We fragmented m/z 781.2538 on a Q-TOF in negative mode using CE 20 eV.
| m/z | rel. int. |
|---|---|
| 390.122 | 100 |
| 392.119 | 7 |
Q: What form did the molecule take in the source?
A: [2M-H]-
Q: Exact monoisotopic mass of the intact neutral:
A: 391.1299
Q: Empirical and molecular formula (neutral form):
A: C19H22ClN3O4
Q: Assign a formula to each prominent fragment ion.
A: 390.122 C19H21ClN3O4-
